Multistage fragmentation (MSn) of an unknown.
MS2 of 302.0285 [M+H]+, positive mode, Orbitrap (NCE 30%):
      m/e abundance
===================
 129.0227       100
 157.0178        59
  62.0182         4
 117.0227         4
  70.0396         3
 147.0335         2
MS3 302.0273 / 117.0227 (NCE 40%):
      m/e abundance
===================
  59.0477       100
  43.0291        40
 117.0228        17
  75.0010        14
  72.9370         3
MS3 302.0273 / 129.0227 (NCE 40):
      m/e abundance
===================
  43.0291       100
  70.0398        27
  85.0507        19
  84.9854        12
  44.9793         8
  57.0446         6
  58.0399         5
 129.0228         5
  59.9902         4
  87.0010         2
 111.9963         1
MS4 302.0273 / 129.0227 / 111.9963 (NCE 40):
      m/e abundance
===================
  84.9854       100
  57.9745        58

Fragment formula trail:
C10H10ClFN5OS+, minus C8H5ClFNO gives C2H5N4S+
1. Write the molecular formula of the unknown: C10H9ClFN5OS
2. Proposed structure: Nc1nc(SCC(=O)Nc2ccc(F)c(Cl)c2)n[nH]1
